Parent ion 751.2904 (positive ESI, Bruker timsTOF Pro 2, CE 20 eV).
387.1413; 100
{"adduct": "[2M+Na]+", "formula": "C18H19F3N4O", "rdbe": "10"}
